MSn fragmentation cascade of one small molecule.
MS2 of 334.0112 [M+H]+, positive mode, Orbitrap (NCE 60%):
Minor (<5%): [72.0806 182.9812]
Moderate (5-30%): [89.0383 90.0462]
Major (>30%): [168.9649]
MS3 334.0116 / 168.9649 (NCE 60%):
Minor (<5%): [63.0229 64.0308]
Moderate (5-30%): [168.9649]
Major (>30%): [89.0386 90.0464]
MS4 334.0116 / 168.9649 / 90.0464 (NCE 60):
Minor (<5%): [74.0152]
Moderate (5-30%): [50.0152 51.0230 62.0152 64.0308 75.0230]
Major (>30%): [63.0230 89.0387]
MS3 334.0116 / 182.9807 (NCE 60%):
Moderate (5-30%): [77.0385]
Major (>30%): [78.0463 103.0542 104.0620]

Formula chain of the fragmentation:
C12H17BrNO3S+, minus C5H11NO3S gives C7H6Br+, minus Br gives C7H6+
{"formula": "C12H16BrNO3S", "smiles": "CCN(C)C(=O)CS(=O)(=O)Cc1ccc(Br)cc1"}
